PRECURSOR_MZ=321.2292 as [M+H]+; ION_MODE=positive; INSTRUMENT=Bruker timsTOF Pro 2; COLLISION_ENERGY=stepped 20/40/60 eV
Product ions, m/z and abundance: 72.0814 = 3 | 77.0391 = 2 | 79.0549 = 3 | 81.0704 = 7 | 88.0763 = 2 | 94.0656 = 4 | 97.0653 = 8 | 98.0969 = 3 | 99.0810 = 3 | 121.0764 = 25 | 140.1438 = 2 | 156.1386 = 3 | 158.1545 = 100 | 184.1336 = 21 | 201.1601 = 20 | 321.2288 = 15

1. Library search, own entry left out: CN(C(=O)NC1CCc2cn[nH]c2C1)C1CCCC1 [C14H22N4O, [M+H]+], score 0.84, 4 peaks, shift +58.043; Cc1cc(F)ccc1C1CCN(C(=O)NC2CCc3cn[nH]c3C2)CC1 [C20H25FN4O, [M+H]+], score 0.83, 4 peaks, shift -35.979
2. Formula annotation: C17H28N4O2
3. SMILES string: CCCN(CC1CCCCO1)C(=O)NC1CCCc2cn[nH]c21
